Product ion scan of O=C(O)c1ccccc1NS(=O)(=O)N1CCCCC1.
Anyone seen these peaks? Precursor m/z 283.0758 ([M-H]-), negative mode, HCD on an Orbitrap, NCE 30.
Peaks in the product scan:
(197.9860,1.00) C7H4NO4S-
(134.0242,0.68) C7H4NO2-
(283.0753,0.15) C12H15N2O4S-
(239.0854,0.13) C11H15N2O2S-
(155.0041,0.05) C6H5NO2S-
